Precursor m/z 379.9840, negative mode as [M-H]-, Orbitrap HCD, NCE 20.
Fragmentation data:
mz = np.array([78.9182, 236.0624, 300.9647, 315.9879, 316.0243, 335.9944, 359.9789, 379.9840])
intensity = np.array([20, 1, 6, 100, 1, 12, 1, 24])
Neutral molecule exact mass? 380.9924
Identify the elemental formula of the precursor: C15H9BrF2N3O2-
Write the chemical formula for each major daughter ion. 335.9944 C14H9BrF2N3-, 315.9879 C14H8BrFN3-, 78.9182 Br-
Looking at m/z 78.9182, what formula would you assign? Br-
What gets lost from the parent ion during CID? CO2 (carbon dioxide) to 335.9944
Which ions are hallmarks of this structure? 78.9182 = bromide
Which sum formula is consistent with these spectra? C15H10BrF2N3O2
Q: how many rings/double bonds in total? 11
List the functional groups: carboxylic acid, aniline nitrogen, benzene ring, imidazole, aryl fluoride, aryl bromide
Candidate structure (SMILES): Cn1cnc2c(F)c(Nc3ccc(Br)cc3F)c(C(=O)O)cc21
